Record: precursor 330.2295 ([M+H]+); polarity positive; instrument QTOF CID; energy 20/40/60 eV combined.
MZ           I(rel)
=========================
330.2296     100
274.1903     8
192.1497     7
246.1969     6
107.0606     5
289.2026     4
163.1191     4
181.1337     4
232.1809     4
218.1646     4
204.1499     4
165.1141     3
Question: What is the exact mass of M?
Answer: 329.2216
Question: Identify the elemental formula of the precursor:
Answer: C18H28N5O+
Question: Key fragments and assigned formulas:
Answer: 246.1969 C15H24N3+; 232.1809 C14H22N3+; 218.1646 C13H20N3+; 192.1497 C11H18N3+; 107.0606 C6H7N2+
Question: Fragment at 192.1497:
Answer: C11H18N3+
Question: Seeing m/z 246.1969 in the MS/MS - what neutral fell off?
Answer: C3H4N2O
Question: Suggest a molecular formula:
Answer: C18H27N5O
Question: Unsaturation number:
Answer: 8
Question: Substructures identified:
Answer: piperidine, pyrimidine
Question: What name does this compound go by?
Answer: 2-tert-butyl-4,5-dimethyl-6-[3-(3-methyl-1,2,4-oxadiazol-5-yl)piperidin-1-yl]pyrimidine
Question: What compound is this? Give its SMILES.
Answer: Cc1noc(C2CCCN(c3nc(C(C)(C)C)nc(C)c3C)C2)n1
